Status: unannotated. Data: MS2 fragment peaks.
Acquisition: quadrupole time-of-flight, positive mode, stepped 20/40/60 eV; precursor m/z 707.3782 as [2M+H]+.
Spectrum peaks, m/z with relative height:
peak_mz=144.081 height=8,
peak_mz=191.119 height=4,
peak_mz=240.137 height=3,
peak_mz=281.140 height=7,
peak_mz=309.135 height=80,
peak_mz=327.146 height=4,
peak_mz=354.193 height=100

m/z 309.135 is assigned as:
C17H17N4O2+
Which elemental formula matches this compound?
C19H23N5O2
Double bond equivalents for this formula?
11
Proposed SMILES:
n1(C)ncc(-c2cc(CNc3cc(C(=O)N(C)C)ccc3C)on2)c1C
